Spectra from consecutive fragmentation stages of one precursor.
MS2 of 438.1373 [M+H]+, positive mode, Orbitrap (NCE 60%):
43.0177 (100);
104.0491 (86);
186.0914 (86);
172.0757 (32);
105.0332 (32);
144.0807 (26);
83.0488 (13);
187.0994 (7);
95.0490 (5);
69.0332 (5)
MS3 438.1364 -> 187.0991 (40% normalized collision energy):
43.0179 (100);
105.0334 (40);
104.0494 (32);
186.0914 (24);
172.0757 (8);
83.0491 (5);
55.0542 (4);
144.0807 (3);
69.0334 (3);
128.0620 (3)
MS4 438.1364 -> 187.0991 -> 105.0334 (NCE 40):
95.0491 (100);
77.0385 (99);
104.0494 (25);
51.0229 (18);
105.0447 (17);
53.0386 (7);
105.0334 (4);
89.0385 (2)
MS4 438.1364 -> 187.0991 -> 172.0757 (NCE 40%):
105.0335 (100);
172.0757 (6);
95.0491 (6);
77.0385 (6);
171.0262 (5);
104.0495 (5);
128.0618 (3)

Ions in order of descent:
C24H24NO5S+ -(C12H11O4S)-> C12H13NO+ -(CH3)-> C11H10NO+
1. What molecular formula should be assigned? C24H23NO5S
2. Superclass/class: Oxazoles
3. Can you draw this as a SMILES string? COC(Cc1ccc(OCCc2nc(-c3ccccc3)oc2C)c2ccsc12)C(=O)O
4. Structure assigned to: Aleglitazar
